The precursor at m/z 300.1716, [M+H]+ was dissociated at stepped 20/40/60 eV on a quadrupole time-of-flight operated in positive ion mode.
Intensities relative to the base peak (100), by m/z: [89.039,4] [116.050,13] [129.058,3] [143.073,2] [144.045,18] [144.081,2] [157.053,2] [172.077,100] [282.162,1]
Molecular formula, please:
C17H21N3O2
Which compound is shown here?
1-ethyl-N-{[(2R)-6-oxopiperidin-2-yl]methyl}-1H-indole-3-carboxamide
2D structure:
CCn1cc(C(=O)NCC2CCCC(=O)N2)c2ccccc21
